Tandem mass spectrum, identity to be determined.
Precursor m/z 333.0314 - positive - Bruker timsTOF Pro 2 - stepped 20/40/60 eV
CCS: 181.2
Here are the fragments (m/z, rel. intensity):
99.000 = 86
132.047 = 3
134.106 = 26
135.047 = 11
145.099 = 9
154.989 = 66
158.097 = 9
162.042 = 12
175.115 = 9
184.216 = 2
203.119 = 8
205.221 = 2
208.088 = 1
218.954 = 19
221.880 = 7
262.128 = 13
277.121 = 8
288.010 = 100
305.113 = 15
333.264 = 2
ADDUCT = [M+H]+
FORMULA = C12H13ClN2O5S
SMILES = NC(=O)C1CCCN1S(=O)(=O)c1ccc(C(=O)O)c(Cl)c1
